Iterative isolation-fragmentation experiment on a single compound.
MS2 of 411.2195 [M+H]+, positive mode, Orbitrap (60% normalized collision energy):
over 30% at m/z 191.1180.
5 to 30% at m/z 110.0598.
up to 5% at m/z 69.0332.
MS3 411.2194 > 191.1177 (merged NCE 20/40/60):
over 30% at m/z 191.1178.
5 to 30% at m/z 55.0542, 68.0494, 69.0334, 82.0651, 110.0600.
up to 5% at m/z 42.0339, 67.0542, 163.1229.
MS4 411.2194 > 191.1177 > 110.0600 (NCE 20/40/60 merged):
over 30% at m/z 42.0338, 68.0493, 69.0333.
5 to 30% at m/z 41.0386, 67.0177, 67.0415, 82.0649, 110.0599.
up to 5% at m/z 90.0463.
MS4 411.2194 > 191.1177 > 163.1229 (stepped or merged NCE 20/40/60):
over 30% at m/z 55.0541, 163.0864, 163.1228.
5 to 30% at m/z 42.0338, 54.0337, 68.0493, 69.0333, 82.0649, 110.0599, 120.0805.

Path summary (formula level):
C23H28FN4O2+ -(C12H13FN2O)-> C11H15N2O+ -(CO)-> C10H15N2+
Which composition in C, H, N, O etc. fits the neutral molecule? C23H27FN4O2
Class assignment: Organoheterocyclic compounds > Pyridopyrimidines
Substance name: risperidone
Resolved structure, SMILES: Cc1nc2n(c(=O)c1CCN1CCC(c3noc4cc(F)ccc34)CC1)CCCC2
